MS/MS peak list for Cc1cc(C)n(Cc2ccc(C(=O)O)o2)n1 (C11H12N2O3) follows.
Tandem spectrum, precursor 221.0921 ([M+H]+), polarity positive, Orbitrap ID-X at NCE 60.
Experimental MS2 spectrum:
125.0229 (24, C6H5O3+), 97.0757 (7, C5H9N2+), 97.0281 (32, C5H5O2+), 81.0331 (11, C5H5O+), 79.0175 (100, C5H3O+), 69.0331 (25, C4H5O+), 53.0383 (14, C4H5+), 51.0227 (22, C4H3+)
